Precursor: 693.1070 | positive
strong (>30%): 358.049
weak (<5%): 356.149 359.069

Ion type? [2M+Na]+
Monoisotopic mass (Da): 335.0592
Identify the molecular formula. C16H15Cl2N3O
Which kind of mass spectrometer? Bruker timsTOF Pro 2
CE: 40 eV
CCS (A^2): 237.7
